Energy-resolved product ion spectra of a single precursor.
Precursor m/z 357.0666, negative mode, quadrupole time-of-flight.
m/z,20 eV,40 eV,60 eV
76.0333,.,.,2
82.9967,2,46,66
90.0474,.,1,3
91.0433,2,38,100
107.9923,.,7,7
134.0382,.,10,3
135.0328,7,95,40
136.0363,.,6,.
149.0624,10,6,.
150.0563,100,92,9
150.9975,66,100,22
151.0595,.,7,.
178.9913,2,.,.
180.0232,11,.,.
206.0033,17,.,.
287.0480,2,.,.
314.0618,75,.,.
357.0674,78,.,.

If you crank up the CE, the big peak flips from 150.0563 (C8H8NO2-) to 91.0433 (C6H5N-).
Selected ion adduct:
[M-H]-
Give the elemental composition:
C16H14N4O4S
Canonical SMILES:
COC(=O)c1ccc(NC(=O)NCc2noc(-c3cccs3)n2)cc1
